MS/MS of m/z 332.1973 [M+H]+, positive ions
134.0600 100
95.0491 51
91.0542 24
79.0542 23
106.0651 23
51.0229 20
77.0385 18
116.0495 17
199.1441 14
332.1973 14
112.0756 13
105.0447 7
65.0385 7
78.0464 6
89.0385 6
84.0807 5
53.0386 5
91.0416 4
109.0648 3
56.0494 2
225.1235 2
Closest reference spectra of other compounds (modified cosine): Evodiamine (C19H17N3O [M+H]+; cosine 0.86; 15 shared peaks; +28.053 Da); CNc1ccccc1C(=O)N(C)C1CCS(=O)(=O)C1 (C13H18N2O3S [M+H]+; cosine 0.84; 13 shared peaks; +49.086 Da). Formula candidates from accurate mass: C10H27ClFN7O2 (+0.4 ppm), C18H25N3O3 (+1.3 ppm), C15H26FN3O4 (-2.1 ppm), C13H26ClN7O (+3.9 ppm), C17H30ClNO3 (-4.2 ppm); 13 CHNOPSFCl formulas within 5 ppm. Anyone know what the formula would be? C18H25N3O3. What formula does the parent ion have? C18H26N3O3+. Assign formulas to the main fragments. 134.0600 C8H8NO+; 95.0491 C6H7O+; 91.0542 C7H7+. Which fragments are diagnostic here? 77.0385 = phenyl. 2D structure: CNc1ccccc1C(=O)N1CCC(C(=O)N2CCOCC2)CC1. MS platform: Orbitrap ID-X, MSn scans merged into one pseudo-MS2. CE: merged NCE 20/30/40/60.
